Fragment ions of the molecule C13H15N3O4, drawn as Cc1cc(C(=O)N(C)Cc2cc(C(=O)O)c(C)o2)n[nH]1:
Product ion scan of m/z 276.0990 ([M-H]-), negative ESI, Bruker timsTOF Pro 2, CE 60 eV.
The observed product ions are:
strong (>30%): 81.046 [C4H5N2-]
medium (5-30%): 94.029 [C5H4NO-] 107.038 [C6H5NO-] 108.033 [C5H4N2O-] 108.045 [C6H6NO-] 122.061 [C7H8NO-] 148.016 163.040 [C9H7O3-]
